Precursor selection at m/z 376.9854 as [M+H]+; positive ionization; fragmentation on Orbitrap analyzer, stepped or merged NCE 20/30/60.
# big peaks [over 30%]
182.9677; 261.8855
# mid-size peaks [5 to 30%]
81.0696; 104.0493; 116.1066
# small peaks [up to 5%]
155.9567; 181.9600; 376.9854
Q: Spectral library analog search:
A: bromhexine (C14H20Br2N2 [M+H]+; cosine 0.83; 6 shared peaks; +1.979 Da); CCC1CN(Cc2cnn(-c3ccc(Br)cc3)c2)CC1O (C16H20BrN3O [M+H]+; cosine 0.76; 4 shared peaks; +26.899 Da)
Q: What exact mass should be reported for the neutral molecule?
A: 375.9786
Q: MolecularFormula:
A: C13H18Br2N2O
Q: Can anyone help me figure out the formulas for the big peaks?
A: 261.8855 C7H6Br2N+, 182.9677 C7H6BrN+, 181.9600 C7H5BrN+, 116.1066 C6H14NO+, 81.0696 C6H9+
Q: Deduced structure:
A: Nc1c(Br)cc(Br)cc1CNC1CCC(O)CC1
Q: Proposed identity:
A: trans-4-[(2-amino-3,5-dibromophenyl)methylamino]cyclohexan-1-ol
